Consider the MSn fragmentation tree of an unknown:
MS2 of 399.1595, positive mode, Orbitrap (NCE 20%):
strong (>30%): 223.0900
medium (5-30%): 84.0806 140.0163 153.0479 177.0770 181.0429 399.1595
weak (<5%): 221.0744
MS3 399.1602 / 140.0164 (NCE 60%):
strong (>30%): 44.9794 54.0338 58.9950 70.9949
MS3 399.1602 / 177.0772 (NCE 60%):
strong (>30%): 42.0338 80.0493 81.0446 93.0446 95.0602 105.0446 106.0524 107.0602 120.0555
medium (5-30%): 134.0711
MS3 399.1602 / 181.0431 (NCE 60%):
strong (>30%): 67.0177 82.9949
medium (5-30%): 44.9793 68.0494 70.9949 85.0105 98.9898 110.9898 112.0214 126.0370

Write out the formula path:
C19H23N6O2S+, minus C13H17N5O gives C6H6NOS+
C19H23N6O2S+, minus C11H14N2OS gives C8H9N4O+
C19H23N6O2S+, minus C11H14N4O gives C8H9N2OS+
adduct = [M+H]+
formula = C19H22N6O2S
smiles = Cc1ncc(CC(=O)N2CCC(Oc3ncc(-c4cnn(C)c4)cn3)CC2)s1
